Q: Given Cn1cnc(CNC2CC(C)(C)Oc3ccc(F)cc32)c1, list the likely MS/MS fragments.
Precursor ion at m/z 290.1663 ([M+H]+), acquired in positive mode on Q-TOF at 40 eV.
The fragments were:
m/z 95.061 (100)(C5H7N2+) m/z 103.055 (3) m/z 109.045 (38)(C7H6F+) m/z 123.061 (16)(C8H8F+) m/z 125.040 (41)(C7H6FO+) m/z 131.086 (7)(C10H11+) m/z 137.040 (22)(C8H6FO+) m/z 139.056 (6)(C8H8FO+) m/z 146.053 (3)(C10H7F+) m/z 150.048 (4) m/z 151.056 (35)(C9H8FO+) m/z 151.092 (9)(C10H12F+) m/z 159.081 (3)(C11H11O+) m/z 161.076 (3)(C11H10F+) m/z 164.064 (10) m/z 179.087 (86)(C11H12FO+)
